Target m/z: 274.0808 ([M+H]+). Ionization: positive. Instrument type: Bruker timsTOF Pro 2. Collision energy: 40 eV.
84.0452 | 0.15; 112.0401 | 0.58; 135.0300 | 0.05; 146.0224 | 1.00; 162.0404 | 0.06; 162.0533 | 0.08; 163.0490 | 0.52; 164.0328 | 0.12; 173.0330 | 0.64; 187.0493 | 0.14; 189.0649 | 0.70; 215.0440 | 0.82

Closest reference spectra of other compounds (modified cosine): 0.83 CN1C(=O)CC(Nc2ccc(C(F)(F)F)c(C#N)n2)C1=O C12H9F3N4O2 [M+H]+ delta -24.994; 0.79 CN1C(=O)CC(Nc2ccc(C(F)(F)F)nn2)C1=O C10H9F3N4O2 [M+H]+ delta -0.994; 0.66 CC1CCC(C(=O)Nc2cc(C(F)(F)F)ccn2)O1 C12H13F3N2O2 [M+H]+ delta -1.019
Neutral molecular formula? C11H10F3N3O2
Which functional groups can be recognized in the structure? imide, pyridine, trifluoromethyl
Structure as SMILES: CN1C(=O)CC(Nc2ccc(C(F)(F)F)cn2)C1=O
